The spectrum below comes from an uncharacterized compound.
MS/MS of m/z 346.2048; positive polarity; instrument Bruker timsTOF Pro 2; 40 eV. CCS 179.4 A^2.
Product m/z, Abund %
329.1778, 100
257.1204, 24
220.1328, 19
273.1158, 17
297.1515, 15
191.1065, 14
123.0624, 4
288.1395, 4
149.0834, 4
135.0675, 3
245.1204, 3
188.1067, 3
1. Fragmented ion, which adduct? [M+H]+
2. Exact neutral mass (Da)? 345.1965
3. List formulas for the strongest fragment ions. 329.1778 C18H22FN4O+; 297.1515 C17H18FN4+; 273.1158 C14H14FN4O+; 257.1204 C14H14FN4+; 220.1328 C11H16N4O+
4. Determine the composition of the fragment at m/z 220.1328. C11H16N4O+
5. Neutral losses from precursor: H3N (ammonia) to 329.1778
6. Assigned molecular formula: C18H24FN5O
7. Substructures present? methoxy; primary amine; aniline nitrogen; benzene ring; pyrrolidine; pyrimidine; aryl fluoride
8. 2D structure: COC1CC(CN)N(c2cc(NCCc3cccc(F)c3)ncn2)C1
